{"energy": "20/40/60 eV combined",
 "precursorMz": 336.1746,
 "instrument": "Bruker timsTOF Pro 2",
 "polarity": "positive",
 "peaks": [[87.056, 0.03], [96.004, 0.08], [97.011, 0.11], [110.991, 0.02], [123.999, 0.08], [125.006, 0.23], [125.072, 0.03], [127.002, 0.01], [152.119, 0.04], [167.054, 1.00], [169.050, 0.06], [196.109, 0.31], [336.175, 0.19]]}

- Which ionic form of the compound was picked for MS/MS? [M+H]+
- Predicted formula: C17H25N3O2S
- Assigned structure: CC(C)Cc1ccc(C(=O)N2CCC(N3CCNC3=O)CC2)s1
- What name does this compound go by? 1-{1-[5-(2-methylpropyl)thiophene-2-carbonyl]piperidin-4-yl}imidazolidin-2-one
